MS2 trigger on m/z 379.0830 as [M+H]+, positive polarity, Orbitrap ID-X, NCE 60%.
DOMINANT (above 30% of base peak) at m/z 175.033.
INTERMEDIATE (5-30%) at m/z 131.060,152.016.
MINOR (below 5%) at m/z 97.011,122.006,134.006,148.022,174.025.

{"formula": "C17H13F3N4OS", "smiles": "O=C(NCc1nccnc1-c1ccsc1)Nc1ccc(C(F)(F)F)cc1"}
